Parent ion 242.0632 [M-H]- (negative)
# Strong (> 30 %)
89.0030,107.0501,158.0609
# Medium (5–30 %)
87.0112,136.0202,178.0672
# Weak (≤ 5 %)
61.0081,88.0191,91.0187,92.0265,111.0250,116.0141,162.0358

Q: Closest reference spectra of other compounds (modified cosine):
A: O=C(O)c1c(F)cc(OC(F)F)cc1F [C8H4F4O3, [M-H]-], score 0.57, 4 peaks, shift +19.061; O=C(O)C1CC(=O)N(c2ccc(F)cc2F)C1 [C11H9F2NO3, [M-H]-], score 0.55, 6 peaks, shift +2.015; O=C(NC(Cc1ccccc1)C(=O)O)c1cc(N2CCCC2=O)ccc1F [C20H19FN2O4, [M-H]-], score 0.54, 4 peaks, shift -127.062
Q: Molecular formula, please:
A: C11H11F2NO3
Q: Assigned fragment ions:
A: 178.0672 C10H9FNO-, 158.0609 C10H8NO-, 136.0202 C7H3FNO-
Q: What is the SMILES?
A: CC(C)C(=O)Nc1cc(C(=O)O)c(F)cc1F
Q: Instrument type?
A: Orbitrap ID-X
Q: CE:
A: 60% (normalized)
